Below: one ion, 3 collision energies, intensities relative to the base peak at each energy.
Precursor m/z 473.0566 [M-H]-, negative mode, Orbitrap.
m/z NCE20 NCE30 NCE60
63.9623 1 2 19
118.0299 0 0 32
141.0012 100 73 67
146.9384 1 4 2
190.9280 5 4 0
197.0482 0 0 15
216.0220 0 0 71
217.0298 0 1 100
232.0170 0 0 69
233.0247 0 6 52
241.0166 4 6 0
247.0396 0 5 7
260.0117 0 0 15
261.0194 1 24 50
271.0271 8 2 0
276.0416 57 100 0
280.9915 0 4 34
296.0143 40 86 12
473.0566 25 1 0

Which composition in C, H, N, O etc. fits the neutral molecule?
C22H19ClN2O6S
Please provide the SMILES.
COc1ccc(Cl)cc1N(CC(=O)Nc1ccc2c(c1)OCO2)S(=O)(=O)c1ccccc1
